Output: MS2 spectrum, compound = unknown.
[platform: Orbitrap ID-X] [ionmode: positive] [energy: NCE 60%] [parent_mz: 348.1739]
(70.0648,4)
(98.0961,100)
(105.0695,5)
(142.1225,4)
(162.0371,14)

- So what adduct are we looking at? [M+H]+
- Which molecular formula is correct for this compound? C18H25N3O2S
- Molecular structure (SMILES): O=C(CN1CCCCC1CCO)NCCc1nc2ccccc2s1
